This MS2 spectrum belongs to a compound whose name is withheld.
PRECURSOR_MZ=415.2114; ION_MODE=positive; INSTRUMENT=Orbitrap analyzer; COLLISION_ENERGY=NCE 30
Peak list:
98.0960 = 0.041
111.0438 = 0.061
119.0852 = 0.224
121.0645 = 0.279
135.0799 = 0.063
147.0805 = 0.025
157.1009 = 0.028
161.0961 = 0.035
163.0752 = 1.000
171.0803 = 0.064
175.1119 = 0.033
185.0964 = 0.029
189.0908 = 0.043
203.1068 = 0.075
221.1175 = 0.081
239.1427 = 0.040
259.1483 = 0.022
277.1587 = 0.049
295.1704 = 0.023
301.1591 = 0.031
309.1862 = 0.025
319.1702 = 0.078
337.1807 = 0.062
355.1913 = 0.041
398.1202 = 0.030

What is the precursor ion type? [M+H]+. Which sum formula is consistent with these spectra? C24H30O6. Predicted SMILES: O=C1CCC2(CCC3C4C(C(=O)OC)CC5=CC(=O)CCC5(C)C45OC5CC32C)O1. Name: Eplerenone.
